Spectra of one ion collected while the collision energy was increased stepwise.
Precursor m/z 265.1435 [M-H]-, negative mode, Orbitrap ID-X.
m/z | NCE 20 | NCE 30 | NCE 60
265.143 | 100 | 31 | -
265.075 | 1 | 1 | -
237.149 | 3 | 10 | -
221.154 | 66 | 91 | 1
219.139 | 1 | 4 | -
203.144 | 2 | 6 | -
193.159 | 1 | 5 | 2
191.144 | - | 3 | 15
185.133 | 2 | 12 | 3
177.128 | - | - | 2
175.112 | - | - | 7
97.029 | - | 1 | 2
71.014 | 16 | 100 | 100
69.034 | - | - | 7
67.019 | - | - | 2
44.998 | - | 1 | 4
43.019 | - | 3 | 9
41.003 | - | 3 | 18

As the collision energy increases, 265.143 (C15H21O4-) gives way to 71.014 (C3H3O2-) as the dominant ion.
1. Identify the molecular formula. C15H22O4
2. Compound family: Naphthofurans
3. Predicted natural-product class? Terpenoids > Sesquiterpenoids
4. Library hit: 1,9b-dihydroxy-6,6,9a-trimethyl-1,5,5a,7,8,9-hexahydrobenzo[e][2]benzofuran-3-one
5. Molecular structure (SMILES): CC1(C)CCCC2(C)C1CC=C1C(=O)OC(O)C12O
